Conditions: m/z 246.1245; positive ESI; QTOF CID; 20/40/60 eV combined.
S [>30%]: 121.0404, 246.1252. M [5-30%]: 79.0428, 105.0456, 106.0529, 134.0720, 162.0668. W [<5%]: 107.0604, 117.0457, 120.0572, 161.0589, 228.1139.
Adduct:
[M+H]+
Exact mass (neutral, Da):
245.1164
Composition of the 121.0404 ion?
C6H5N2O+
Neutral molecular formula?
C13H15N3O2
IHD?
8
Molecule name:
1-{[3-(pyridin-4-yl)-1,2,4-oxadiazol-5-yl]methyl}cyclopentan-1-ol
Structure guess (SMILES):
C1CCCC1(O)Cc1nc(-c2ccncc2)no1
